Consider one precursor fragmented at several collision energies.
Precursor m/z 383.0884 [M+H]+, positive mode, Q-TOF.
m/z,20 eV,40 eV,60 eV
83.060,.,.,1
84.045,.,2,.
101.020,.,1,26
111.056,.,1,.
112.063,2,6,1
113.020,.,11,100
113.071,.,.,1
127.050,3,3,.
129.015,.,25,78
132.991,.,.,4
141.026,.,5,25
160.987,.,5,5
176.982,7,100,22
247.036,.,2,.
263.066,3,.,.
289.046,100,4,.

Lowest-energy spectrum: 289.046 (C11H11F2N2O3S+) on top. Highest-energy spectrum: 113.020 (C6H3F2+) on top.
Fragment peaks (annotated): 289.046 C11H11F2N2O3S+; 176.982 C6H3F2O2S+; 113.020 C6H3F2+
Neutral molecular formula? C17H16F2N2O4S
Elucidated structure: O=C(Oc1ccccc1)N1CCN(S(=O)(=O)c2ccc(F)cc2F)CC1
